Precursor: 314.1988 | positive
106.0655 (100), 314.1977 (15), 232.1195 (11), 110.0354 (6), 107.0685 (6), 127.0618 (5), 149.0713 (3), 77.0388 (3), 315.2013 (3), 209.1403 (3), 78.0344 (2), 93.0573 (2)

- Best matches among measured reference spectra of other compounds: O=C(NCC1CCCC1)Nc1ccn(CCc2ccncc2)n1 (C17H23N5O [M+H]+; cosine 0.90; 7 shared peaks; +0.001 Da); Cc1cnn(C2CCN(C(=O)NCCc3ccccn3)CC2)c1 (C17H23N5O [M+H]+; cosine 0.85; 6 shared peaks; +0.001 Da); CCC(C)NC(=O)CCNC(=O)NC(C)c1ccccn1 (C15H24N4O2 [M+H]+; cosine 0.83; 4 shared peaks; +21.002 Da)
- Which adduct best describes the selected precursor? [M+H]+
- Formula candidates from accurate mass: C15H28N3O2P (-1.2 ppm), C11H25F2N5O3 (-3.3 ppm), C17H23N5O (+4.0 ppm), C12H29FN3O3P (-4.9 ppm), C17H31NS2 (+5.5 ppm); 15 CHNOPSFCl formulas within 10 ppm
- Suggest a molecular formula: C17H23N5O
- Fragmentation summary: 232.1195 C11H14N5O+; 149.0713 C8H9N2O+; 127.0618 C4H7N4O+; 110.0354 C4H4N3O+; 106.0655 C7H8N+; 77.0388 C6H5+
- Which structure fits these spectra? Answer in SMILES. O=C(NCCc1ccncc1)Nc1ccnn1C1CCCCC1
- MS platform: Bruker timsTOF Pro 2
- Which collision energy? 20/40/60 eV combined
- CCS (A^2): 182.6
